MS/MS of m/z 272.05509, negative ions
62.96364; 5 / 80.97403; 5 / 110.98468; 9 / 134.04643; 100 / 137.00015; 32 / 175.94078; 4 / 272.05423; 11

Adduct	[M-H]-
Neutral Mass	273.0627
Formula	C8H12N5O4P
Fragments	110.98468 CH4O4P-, 80.97403 H2O3P-, 62.96364 O2P-
Groups	imidazole, pyrimidine
Smiles	Nc1ncnc2c1ncn2CCOCP(=O)(O)O
Name	Adefovir
Instrument	Orbitrap ID-X
Collision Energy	NCE 30
